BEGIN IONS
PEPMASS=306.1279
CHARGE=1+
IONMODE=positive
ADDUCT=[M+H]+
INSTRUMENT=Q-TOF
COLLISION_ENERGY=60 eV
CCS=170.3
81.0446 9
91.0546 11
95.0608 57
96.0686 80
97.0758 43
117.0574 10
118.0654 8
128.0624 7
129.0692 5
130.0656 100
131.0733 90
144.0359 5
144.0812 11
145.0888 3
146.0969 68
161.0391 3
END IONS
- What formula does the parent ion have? C15H20N3O2S+
- Write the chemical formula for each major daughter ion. 131.0733 C9H9N+; 130.0656 C9H8N+; 96.0686 C5H8N2+
- Formula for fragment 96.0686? C5H8N2+
- Elemental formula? C15H19N3O2S
- Any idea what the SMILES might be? Cc1ccc2c(c1)CCCN2S(=O)(=O)c1c(C)n[nH]c1C
- Compound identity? 1-[(3,5-dimethyl-1H-pyrazol-4-yl)sulfonyl]-6-methyl-1,2,3,4-tetrahydroquinoline
